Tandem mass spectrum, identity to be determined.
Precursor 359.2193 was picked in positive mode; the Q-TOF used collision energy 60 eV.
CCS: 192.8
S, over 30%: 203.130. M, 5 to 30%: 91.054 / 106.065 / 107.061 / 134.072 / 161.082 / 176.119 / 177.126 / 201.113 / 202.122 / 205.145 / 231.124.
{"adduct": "[M+H]+", "formula": "C18H26N6O2", "smiles": "NC(=O)C1CCC(NC(=O)N2CCc3nnc(N4CCCC4)cc3C2)C1"}
